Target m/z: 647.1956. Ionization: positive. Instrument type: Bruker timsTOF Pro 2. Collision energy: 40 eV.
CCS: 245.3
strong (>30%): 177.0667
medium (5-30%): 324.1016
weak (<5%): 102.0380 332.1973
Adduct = [2M+H]+
Formula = C14H17N3O4S
Precursor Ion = C28H35N6O8S2+
Fragments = 177.0667 C9H9N2O2+
Smiles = NC(=O)NCc1ccc(C(=O)NC2(C(=O)O)CCSC2)cc1
